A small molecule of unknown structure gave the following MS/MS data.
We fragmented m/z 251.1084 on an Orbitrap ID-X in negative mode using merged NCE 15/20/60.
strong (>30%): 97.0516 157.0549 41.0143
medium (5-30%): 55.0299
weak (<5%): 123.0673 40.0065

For [M-H]- the neutral molecule weighs 251.1084 + 1.0073 = 252.1157.
9 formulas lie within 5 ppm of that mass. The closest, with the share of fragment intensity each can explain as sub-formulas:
C10H16N6S -0.2 ppm, 100%
C8H18FN4O2P +2.1 ppm, 100%
C7H14F2N6O2 +4.2 ppm, 100%
C7H17FN6OS -4.7 ppm, 100%
Coverage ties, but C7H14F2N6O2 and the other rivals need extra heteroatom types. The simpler C10H16N6S is right (-0.2 ppm; RDBE 6).
Interpretation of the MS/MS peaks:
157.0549 C5H9N4S-, loss of C5H6N2
123.0673 C5H7N4-, loss of C5H8N2S
97.0516 C3H5N4-, loss of C7H10N2S
55.0299 C2H3N2-, loss of C8H12N4S
41.0143 CHN2-, loss of C9H14N4S
Bond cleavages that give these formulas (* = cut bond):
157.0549 *SCCNC(=NC)NC#N
123.0673 *CCNC(=NC)NC#N
97.0516 *NC(=NC)NC#N
Best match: cimetidine (C10H16N6S), SMILES CN=C(NC#N)NCCSCc1nc[nH]c1C
Q: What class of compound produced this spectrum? Imidazoles
